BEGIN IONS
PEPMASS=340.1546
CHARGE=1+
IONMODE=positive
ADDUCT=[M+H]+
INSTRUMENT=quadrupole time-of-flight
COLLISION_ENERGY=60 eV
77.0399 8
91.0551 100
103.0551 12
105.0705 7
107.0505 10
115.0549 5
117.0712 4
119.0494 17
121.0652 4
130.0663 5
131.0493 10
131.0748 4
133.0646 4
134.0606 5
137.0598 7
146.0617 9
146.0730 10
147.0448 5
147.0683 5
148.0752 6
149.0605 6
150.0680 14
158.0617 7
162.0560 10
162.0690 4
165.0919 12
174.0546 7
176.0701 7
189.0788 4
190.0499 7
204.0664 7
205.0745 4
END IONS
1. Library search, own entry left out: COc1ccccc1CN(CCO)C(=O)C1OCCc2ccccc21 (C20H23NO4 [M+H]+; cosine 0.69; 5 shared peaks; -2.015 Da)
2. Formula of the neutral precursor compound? C20H21NO4
3. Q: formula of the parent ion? C20H22NO4+
4. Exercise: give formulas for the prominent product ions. 150.0680 C9H10O2+, 119.0494 C8H7O+, 91.0551 C7H7+
5. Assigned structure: COc1cc2c(cc1OC)CN(C(=O)C1Cc3ccccc3O1)CC2
